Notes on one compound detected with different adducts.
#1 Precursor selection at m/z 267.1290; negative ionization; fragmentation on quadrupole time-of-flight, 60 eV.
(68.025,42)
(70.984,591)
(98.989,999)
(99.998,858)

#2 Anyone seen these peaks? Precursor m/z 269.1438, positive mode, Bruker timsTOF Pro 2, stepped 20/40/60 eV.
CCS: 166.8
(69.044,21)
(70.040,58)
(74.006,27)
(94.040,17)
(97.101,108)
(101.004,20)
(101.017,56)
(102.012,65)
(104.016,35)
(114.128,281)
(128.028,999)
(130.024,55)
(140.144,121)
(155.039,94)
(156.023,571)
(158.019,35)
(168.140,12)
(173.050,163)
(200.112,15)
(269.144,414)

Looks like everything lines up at 268.1363 from 267.1290 as [M-H]-, 268.1365 from 269.1438 as [M+H]+ neutral.
1. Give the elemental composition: C12H20N4OS
2. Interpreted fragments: from the [M+H]+ precursor, 173.050 C5H9N4OS+; 156.023 C5H6N3OS+; 140.144 C9H18N+; 128.028 C4H6N3S+; 114.128 C7H16N+
3. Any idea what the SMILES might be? CC(Sc1nnc[nH]1)C(=O)NC1CCCCCC1
